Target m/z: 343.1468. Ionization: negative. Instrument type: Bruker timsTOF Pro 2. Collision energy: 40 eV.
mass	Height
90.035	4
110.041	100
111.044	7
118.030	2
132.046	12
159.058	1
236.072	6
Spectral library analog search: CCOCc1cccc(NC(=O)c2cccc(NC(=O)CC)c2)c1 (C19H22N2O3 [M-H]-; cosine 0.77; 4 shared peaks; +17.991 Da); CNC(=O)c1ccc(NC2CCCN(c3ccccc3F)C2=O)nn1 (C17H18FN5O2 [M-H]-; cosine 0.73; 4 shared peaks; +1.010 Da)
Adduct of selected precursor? [M-H]-
Monoisotopic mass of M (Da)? 344.1536
Based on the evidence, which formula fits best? C19H21FN2O3
Rings/DBs: 10
Annotation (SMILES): CCOc1ccccc1C(CC(=O)Nc1ccccc1F)NC(C)=O
